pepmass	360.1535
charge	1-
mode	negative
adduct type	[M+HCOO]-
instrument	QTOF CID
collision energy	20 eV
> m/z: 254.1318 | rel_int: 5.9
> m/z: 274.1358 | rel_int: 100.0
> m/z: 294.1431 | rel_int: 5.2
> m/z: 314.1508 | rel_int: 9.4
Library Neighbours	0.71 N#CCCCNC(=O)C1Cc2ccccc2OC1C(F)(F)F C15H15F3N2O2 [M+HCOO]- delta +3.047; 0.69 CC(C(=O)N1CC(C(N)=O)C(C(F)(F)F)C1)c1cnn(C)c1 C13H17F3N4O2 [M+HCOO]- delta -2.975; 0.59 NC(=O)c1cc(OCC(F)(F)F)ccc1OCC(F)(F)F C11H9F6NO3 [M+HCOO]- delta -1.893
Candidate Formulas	C15H20F3N3O (-1.7 ppm), C11H26ClN3O5 (-2.5 ppm), C14H25ClF3NO (-7.6 ppm); 31 CHNOPSFCl formulas within 10 ppm
Formula	C15H20F3N3O
Fragments	314.1508 C15H19F3N3O-, 274.1358 C15H17FN3O-
Groups	amide, pyrazole, trifluoromethyl
Smiles	O=C(NCC1(C2CCC2)CCC1)c1ccnn1CC(F)(F)F
